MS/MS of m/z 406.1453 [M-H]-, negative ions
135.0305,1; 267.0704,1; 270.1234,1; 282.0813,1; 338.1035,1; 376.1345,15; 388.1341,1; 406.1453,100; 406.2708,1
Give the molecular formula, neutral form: C20H21N7OS
Fragment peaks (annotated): 376.1345 C19H18N7S-
Proposed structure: Cn1cc(C(CO)Nc2nc(-c3cnccn3)nc3sc4c(c23)CCCC4)cn1
MS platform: Orbitrap ID-X
Collision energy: 20% (normalized)
